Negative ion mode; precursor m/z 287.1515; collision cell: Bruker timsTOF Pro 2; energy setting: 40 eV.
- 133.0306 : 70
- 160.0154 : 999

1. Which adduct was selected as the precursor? [M-H]-
2. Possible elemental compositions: C15H20N4O2 (+0.5 ppm), C10H23F3N4S (-2.7 ppm), C14H24O6 (+5.2 ppm), C9H22F2N4O4 (-7.4 ppm), C13H19F3N4 (+9.0 ppm); 17 CHNOPSFCl formulas within 10 ppm
3. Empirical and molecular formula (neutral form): C15H20N4O2
4. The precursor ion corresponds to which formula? C15H19N4O2-
5. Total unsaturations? 8
6. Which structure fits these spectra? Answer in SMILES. Cc1noc2ncc(NC(=O)CCC3CCNCC3)cc12
7. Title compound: N-{3-methyl-[1,2]oxazolo[5,4-b]pyridin-5-yl}-3-(piperidin-4-yl)propanamide
